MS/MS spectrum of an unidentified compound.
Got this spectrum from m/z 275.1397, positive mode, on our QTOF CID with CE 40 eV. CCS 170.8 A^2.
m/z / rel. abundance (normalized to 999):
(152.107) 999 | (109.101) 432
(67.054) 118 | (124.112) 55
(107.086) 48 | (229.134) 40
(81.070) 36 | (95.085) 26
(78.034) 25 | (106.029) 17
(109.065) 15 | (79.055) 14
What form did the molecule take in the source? [M+H]+. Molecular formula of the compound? C15H18N2O3. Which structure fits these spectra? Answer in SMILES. O=C(O)c1ccc(C(=O)N2CCC3(CCCC3)C2)cn1. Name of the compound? 5-{2-azaspiro[4.4]nonane-2-carbonyl}pyridine-2-carboxylic acid.
